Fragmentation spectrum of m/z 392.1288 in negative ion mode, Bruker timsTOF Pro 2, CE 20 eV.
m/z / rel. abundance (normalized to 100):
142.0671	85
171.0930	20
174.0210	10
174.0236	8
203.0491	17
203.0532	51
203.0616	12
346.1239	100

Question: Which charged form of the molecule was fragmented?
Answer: [M+HCOO]-
Question: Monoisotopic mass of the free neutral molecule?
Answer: 347.1304
Question: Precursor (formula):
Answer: C18H22N3O5S-
Question: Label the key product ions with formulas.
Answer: 346.1239 C17H20N3O3S-; 203.0491 C7H11N2O3S-; 174.0236 C6H8NO3S-; 171.0930 C11H11N2-; 142.0671 C10H8N-
Question: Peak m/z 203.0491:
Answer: C7H11N2O3S-
Question: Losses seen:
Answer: CH2O2 (formic acid from the adduct) to 346.1239
Question: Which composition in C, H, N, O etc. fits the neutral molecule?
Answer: C17H21N3O3S
Question: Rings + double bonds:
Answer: 9
Question: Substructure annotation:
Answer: sulfone; nitrile; urea; benzene ring; pyrrolidine
Question: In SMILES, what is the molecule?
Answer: N#CC1CN(C(=O)NCC2CCCS2(=O)=O)CC1c1ccccc1
